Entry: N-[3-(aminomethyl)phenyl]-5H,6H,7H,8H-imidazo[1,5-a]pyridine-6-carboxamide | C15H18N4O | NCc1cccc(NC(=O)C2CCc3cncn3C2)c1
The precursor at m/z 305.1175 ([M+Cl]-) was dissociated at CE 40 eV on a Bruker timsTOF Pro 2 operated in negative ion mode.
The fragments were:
92.0500:28 107.0613:490 121.0751:256 121.0795:42 135.0562:999 175.0865:25 269.1420:131
